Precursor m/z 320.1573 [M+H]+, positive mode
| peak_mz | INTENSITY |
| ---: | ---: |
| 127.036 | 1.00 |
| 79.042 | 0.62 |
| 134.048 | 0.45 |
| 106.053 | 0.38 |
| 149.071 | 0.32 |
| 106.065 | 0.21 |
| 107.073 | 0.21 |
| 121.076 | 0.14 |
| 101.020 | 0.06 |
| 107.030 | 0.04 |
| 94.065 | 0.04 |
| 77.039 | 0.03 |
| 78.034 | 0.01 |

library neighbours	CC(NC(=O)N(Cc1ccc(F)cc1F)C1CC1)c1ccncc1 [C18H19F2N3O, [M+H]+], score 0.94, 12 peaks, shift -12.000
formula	C17H19F2N3O
groups	urea; benzene ring; pyridine; aryl fluoride
smiles	CCN(Cc1c(F)cccc1F)C(=O)NC(C)c1ccncc1
name	3-[(2,6-difluorophenyl)methyl]-3-ethyl-1-[1-(pyridin-4-yl)ethyl]urea
instrument	Bruker timsTOF Pro 2
collision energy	60 eV
ccs	176.1
